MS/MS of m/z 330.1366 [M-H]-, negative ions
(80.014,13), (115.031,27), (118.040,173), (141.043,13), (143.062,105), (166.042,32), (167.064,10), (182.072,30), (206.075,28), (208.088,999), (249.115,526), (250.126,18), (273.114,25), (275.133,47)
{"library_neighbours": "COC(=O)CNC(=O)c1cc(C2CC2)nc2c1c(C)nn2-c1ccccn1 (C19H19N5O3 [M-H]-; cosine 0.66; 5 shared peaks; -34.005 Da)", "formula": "C19H17N5O", "fragments": "249.115 C15H13N4-", "rdbe": "14", "smiles": "C#CCNC(=O)c1cc(C2CC2)nc2c1c(C)nn2-c1ccccn1", "name": "6-cyclopropyl-3-methyl-N-(prop-2-yn-1-yl)-1-(pyridin-2-yl)-1H-pyrazolo[3,4-b]pyridine-4-carboxamide", "instrument": "Bruker timsTOF Pro 2", "collision_energy": "40 eV", "ccs": "186.6"}
